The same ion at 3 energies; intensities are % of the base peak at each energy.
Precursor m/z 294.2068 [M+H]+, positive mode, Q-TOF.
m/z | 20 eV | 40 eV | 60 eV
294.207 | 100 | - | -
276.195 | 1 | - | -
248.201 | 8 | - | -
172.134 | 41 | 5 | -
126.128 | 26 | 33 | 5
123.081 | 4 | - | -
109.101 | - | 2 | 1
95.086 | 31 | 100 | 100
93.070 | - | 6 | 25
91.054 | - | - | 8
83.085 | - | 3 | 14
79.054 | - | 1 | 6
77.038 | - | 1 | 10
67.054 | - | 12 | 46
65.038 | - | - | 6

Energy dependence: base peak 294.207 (C17H28NO3+) at low CE -> 95.086 (C7H11+) at high CE.
FORMULA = C17H27NO3
SMILES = O=C(NC(CC1CCCCC1)C(=O)O)C1CCC2CC2C1
NAME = 2-({bicyclo[4.1.0]heptan-3-yl}formamido)-3-cyclohexylpropanoic acid
